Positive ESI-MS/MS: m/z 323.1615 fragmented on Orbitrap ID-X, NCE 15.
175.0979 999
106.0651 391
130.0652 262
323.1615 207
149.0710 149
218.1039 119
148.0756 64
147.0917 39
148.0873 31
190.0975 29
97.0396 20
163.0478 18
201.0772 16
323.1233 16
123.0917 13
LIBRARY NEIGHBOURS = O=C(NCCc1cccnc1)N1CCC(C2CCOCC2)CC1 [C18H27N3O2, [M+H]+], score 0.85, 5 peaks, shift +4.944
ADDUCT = [M+H]+
FORMULA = C17H18N6O
FRAGMENTS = 175.0979 C9H11N4+, 149.0710 C8H9N2O+, 106.0651 C7H8N+
SMILES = O=C(NCCc1ccncc1)NCc1cn(-c2ccccc2)nn1
